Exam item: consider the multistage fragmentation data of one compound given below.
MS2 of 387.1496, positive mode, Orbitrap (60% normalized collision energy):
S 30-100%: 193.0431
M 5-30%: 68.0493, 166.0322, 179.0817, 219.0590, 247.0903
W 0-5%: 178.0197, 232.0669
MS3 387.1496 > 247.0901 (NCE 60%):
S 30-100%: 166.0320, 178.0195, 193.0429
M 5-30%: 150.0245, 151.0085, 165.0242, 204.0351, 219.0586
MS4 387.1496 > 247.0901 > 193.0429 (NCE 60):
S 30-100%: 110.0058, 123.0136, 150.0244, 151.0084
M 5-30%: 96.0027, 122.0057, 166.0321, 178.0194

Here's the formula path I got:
C19H23N4O3S+ -(C6H8N2O2)-> C13H15N2OS+ -(C4H6)-> C9H9N2OS+
1. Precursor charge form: [M+H]+
2. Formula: C19H22N4O3S
3. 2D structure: COc1ccc2sc(N3CCC(N4CC(=O)N(C5CC5)C4=O)CC3)nc2c1
4. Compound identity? 3-cyclopropyl-1-[1-(5-methoxy-1,3-benzothiazol-2-yl)piperidin-4-yl]imidazolidine-2,4-dione
